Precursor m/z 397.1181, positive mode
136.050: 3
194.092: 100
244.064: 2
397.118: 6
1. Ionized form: [M+H]+
2. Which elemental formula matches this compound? C19H17ClN6O2
3. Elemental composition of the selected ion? C19H18ClN6O2+
4. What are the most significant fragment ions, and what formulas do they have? 194.092 C9H12N3O2+, 136.050 C6H6N3O+
5. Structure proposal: CC(=O)c1cc(C(=O)NC(C)Cn2ccc(-c3ccc(C#N)c(Cl)c3)n2)[nH]n1
6. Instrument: Orbitrap ID-X
7. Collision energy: NCE 20%
